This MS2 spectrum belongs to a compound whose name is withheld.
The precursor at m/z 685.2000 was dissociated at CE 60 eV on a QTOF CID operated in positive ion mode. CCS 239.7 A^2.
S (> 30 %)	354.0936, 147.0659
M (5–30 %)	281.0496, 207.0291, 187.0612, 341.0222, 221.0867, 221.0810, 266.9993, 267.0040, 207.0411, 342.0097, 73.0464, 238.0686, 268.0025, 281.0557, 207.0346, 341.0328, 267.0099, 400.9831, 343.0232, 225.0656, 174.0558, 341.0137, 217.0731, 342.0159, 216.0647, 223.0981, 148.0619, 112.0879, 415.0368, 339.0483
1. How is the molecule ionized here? [2M+Na]+
2. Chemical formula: C17H17NO6
3. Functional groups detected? carboxylic acid; amide; benzene ring; morpholine; furan
4. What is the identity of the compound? 4-[3-(phenoxymethyl)furan-2-carbonyl]morpholine-2-carboxylic acid
5. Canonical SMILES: O=C(O)C1CN(C(=O)c2occc2COc2ccccc2)CCO1
